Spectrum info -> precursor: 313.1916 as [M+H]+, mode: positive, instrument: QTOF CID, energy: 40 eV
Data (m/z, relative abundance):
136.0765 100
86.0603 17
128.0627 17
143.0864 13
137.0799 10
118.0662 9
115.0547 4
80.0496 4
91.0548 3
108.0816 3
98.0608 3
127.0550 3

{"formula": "C19H24N2O2", "smiles": "O=C(CCCn1cccc1)NCC1CCOC1c1ccccc1", "name": "N-{[(2S,3R)-2-phenyloxolan-3-yl]methyl}-4-(1H-pyrrol-1-yl)butanamide"}
